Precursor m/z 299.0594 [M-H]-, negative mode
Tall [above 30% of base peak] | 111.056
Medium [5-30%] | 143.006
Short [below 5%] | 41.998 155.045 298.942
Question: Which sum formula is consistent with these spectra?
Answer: C13H14ClFN2O3
Question: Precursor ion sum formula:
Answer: C13H13ClFN2O3-
Question: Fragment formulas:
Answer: 143.006 C7H5ClF-, 111.056 C5H7N2O-
Question: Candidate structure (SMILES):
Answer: O=C(O)CC1C(=O)NCCN1Cc1ccc(F)cc1Cl
Question: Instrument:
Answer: Orbitrap ID-X
Question: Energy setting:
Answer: NCE 30
